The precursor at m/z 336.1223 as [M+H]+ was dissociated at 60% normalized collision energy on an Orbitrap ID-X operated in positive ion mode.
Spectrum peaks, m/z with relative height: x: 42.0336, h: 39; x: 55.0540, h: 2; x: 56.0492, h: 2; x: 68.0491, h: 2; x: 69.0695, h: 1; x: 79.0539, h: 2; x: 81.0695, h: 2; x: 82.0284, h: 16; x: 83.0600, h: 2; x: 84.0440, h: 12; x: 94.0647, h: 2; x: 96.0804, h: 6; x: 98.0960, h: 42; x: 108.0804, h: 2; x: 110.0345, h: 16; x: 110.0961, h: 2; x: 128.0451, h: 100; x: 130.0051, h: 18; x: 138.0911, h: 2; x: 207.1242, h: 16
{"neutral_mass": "335.1149", "precursor_ion": "C15H19ClN5O2+", "formula": "C15H18ClN5O2", "groups": "amide; pyridine; piperidine; aryl chloride", "smiles": "Cn1cc(C(=O)N2CCC(COc3ccncc3Cl)CC2)nn1"}
